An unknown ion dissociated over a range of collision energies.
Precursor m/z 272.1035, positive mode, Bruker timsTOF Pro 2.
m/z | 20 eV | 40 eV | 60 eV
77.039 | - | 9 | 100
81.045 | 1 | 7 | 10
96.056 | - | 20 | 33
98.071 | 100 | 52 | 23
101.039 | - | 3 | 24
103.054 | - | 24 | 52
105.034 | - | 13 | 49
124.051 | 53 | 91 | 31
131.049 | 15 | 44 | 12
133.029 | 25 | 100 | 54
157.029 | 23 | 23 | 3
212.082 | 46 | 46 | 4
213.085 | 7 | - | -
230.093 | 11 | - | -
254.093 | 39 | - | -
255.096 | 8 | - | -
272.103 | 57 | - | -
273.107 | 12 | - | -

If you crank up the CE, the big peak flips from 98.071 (C4H8N3+) to 77.039 (C6H5+).
Question: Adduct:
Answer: [M+H]+
Question: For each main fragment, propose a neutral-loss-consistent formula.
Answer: 254.093 C14H12N3O2+, 230.093 C12H12N3O2+, 212.082 C12H10N3O+, 157.029 C10H5O2+, 133.029 C8H5O2+, 131.049 C9H7O+, 124.051 C5H6N3O+, 105.034 C7H5O+
Question: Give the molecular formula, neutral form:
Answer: C14H13N3O3
Question: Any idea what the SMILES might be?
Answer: Cn1ccc(NC(=O)CC2OC(=O)c3ccccc32)n1
